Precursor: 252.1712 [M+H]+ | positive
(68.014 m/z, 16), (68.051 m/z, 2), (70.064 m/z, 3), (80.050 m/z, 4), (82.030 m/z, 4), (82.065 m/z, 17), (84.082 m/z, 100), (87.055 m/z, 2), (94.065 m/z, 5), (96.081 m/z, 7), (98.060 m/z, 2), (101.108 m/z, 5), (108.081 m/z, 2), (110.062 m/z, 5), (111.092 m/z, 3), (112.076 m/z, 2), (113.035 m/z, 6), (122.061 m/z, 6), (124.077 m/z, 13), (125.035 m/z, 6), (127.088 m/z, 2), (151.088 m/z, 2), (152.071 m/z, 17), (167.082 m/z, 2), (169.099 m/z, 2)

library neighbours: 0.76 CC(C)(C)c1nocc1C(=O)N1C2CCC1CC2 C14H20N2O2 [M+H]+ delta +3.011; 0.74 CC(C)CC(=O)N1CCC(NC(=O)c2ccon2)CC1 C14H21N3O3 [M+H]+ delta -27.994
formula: C13H21N3O2
precursor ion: C13H22N3O2+
fragments: 152.071 C8H10NO2+; 84.082 C5H10N+; 82.065 C5H8N+
smiles: n1oc(C(=O)N2CCC(CN)C2)cc1C(C)CC
instrument: Bruker timsTOF Pro 2
collision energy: 40 eV
ccs: 169.3
